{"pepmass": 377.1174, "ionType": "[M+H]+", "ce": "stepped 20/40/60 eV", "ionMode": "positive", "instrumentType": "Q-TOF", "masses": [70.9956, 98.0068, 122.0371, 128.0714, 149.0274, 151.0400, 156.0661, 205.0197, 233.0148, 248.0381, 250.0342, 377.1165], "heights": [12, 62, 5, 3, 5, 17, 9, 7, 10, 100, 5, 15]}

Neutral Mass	376.1093
Precursor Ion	C18H21N2O5S+
Fragments	248.0381 C12H10NO3S+; 205.0197 C10H7NO2S+; 156.0661 C7H10NO3+; 151.0400 C8H7O3+; 128.0714 C6H10NO2+; 122.0371 C7H6O2+; 98.0068 C4H4NS+
Formula	C18H20N2O5S
Rdbe	10
Groups	carboxylic acid, amide, methoxy, benzene ring, piperidine, thiazole
Name	1-{3-methoxy-4-[(1,3-thiazol-4-yl)methoxy]benzoyl}piperidine-4-carboxylic acid
Smiles	COc1cc(C(=O)N2CCC(C(=O)O)CC2)ccc1OCc1cscn1
